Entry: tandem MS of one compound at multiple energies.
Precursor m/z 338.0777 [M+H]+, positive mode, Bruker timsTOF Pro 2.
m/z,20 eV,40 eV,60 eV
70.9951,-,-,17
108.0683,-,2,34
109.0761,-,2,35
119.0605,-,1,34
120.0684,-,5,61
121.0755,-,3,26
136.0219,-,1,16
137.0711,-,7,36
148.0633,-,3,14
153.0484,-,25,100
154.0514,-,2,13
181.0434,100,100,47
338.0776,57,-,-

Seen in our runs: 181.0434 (C8H9N2OS+) tops the low-energy scan, 153.0484 (C7H9N2S+) tops the high-energy scan.
Interpreted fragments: 181.0434 C8H9N2OS+, 153.0484 C7H9N2S+, 136.0219 C7H6NS+. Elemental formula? C15H13F2N3O2S. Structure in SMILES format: c1(N2CCCC2=O)nc(CC(=O)Nc2cc(F)ccc2F)cs1.
